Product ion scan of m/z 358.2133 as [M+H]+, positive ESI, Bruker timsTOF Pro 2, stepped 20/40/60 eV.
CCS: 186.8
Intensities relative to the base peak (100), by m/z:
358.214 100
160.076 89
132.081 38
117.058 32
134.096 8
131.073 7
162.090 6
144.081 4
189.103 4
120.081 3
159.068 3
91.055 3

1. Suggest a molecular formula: C20H27N3O3
2. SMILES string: c1(C)ccc(C(=O)N2CCC(C3CCC(C(N)=O)O3)CC2)c(C2CC2)n1
3. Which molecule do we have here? (2R,5S)-5-[1-(2-cyclopropyl-6-methylpyridine-3-carbonyl)piperidin-4-yl]oxolane-2-carboxamide
